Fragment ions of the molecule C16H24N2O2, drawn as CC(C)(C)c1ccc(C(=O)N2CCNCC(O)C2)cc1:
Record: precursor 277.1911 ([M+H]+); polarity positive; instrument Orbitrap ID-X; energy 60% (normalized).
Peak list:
Mz = [161.096,146.072,105.070,91.054,118.078,70.065,204.138,56.049,131.085,151.112,150.067,57.070,55.054,99.092,133.101,93.070]
y = [100,30,20,17,11,6,4,3,3,3,3,3,3,3,2,2]
